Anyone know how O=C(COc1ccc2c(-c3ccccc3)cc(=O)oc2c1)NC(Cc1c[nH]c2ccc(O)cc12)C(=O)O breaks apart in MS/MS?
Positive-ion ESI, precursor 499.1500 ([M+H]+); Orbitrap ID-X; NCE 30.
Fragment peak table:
146.0599 999 C9H8NO+
158.0599 49 C10H8NO+
160.0756 33 C10H10NO+
162.0550 31
175.0866 78 C10H11N2O+
186.0549 113 C11H8NO2+
187.0866 88 C11H11N2O+
199.0865 34 C12H11N2O+
204.0655 497 C11H10NO3+
215.0815 44 C12H11N2O2+
216.0893 42 C12H12N2O2+
239.0701 41 C15H11O3+
251.0698 26 C16H11O3+
296.0916 41 C17H14NO4+
453.1438 229 C27H21N2O5+
